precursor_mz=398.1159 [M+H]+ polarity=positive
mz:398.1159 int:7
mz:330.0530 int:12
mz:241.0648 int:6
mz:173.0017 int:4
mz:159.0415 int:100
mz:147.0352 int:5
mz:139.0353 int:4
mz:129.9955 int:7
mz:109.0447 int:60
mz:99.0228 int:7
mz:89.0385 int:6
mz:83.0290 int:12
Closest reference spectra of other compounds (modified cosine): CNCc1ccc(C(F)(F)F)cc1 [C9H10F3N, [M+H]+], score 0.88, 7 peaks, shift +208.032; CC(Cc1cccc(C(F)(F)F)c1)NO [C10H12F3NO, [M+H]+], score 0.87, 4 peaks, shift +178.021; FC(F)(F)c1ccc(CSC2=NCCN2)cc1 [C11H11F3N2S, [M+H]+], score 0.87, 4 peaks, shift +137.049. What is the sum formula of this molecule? C18H18F3N3O2S. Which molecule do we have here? N2-CYCLOPENTYL-N4-{[3-(TRIFLUOROMETHYL)PHENYL]METHYL}-1,3-THIAZOLE-2,4-DICARBOXAMIDE. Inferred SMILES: O=C(NCc1cccc(C(F)(F)F)c1)c1csc(C(=O)NC2CCCC2)n1. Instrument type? Orbitrap ID-X, MSn scans merged into one pseudo-MS2. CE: NCE 20/30/40/60 merged.
